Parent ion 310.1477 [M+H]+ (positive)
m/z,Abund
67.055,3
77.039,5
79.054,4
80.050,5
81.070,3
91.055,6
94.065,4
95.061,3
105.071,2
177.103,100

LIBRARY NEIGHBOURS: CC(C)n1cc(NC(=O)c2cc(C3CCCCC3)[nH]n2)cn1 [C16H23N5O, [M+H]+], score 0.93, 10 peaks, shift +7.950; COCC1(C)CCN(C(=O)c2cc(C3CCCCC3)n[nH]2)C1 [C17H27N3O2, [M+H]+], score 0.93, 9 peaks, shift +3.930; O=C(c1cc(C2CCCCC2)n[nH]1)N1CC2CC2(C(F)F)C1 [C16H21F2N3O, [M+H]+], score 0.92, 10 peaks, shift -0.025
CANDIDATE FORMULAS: C14H17F2N5O (+1.0 ppm), C14H25F2NS2 (+2.5 ppm), C17H16FN5 (+4.7 ppm), C16H20FNO4 (+9.0 ppm); 26 CHNOPSFCl formulas within 10 ppm
FORMULA: C14H17F2N5O
SMILES: O=C(Nc1cnn(C(F)F)c1)c1cc(C2CCCCC2)n[nH]1
INSTRUMENT: Bruker timsTOF Pro 2
COLLISION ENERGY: 60 eV
CCS: 178.2
